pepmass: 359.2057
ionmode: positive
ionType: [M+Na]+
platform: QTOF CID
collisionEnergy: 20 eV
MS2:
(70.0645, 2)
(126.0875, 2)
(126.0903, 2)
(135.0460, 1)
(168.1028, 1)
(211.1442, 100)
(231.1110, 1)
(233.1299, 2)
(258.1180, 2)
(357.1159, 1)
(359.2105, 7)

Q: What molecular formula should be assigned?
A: C17H28N4O3
Q: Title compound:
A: 2-{1-[(5-butyl-1,2,4-oxadiazol-3-yl)methyl]piperidin-4-yl}-N-cyclopropyl-2-hydroxyacetamide
Q: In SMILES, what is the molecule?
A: CCCCc1nc(CN2CCC(C(O)C(=O)NC3CC3)CC2)no1
